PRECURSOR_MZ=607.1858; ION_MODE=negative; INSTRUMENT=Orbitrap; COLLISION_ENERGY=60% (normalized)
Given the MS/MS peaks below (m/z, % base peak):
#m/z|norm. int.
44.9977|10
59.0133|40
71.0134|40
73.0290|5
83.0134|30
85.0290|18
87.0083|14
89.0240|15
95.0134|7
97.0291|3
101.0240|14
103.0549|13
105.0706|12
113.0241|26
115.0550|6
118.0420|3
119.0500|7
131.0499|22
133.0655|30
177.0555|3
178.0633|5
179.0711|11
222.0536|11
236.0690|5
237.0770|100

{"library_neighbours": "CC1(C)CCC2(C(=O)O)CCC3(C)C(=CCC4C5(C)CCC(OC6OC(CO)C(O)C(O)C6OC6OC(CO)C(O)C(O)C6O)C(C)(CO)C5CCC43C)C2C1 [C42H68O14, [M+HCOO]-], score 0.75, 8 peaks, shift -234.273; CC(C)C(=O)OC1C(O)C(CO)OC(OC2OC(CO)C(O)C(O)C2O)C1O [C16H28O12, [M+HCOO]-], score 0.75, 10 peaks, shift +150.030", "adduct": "[M+HCOO]-", "candidate_formulas": "C30H31FN4O2S2 (+0.6 ppm), C22H41ClF5O2PS2 (-3.3 ppm), C24H34O15 (-3.9 ppm), C17H33F2N8O7PS (-4.0 ppm); 317 CHNOPSFCl formulas within 5 ppm", "formula": "C24H34O15", "precursor_ion": "C25H35O17-", "fragments": "237.0770 C12H13O5-; 133.0655 C9H9O-; 83.0134 C4H3O2-; 71.0134 C3H3O2-; 59.0133 C2H3O2-", "diagnostic_ions": "113.0241 = hexuronic-acid or hexose ring fragment; 59.0133 = acetate or sugar cross-ring ion", "class": "Cinnamic acids and derivatives", "smiles": "OC1C(CO)OC(OC2(CO)OC(CO)C(O)C2OC(=O)C=Cc2cc(OC)c(OC)c(OC)c2)C(O)C1O", "name": "Glomeratose A", "main_genus": "Polygala"}
